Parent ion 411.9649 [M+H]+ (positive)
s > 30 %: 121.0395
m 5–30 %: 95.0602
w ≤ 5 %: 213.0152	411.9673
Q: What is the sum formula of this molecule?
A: C15H15Br2N3O
Q: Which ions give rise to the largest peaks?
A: 121.0395 C6H5N2O+, 95.0602 C5H7N2+
Q: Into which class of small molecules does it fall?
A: Benzenoids / Benzene and substituted derivatives
Q: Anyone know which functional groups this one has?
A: urea, benzene ring, pyridine, aryl bromide
Q: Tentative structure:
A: O=C(Nc1cccnc1)Nc1c(Br)cc(C(C)C)cc1Br
Q: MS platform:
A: Orbitrap ID-X
Q: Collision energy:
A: NCE 30
